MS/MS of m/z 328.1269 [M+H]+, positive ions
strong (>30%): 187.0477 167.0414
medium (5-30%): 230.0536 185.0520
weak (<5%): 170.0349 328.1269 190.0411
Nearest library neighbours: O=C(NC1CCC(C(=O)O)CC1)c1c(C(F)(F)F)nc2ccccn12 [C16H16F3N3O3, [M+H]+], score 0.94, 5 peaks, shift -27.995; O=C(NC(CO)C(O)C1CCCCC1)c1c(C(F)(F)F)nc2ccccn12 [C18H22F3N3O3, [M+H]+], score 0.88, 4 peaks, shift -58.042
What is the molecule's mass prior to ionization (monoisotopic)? 327.1195
Candidate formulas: C15H16F3N3O2 (+0.5 ppm), C10H22FN5O2S2 (-0.8 ppm), C16H20F2NO2P (-1.1 ppm), C12H23ClFN3O2S (+3.9 ppm); 29 CHNOPSFCl formulas within 5 ppm
Formula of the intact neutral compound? C15H16F3N3O2
Predicted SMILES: O=C(NC1CCC(O)CC1)c1c(C(F)(F)F)nc2ccccn12
Compound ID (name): N-[(1r,4r)-4-hydroxycyclohexyl]-2-(trifluoromethyl)imidazo[1,2-a]pyridine-3-carboxamide
MS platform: Orbitrap ID-X
Which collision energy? NCE 45%
